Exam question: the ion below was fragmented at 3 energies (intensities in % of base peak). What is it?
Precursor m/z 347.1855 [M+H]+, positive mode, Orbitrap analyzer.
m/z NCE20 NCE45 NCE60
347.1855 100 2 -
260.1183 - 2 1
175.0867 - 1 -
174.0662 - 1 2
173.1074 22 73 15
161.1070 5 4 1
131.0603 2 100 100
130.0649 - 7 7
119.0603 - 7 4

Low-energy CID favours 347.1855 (C21H23N4O+), whereas high-energy CID favours 131.0603 (C8H7N2+).
1. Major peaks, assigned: 173.1074 C11H13N2+, 131.0603 C8H7N2+
2. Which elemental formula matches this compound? C21H22N4O
3. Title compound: 2-(1H-INDOL-3-YL)-N-{[1-(PROPAN-2-YL)-1H-1,3-BENZODIAZOL-5-YL]METHYL}ACETAMIDE
4. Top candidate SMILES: CC(C)n1cnc2cc(CNC(=O)Cc3c[nH]c4ccccc34)ccc21
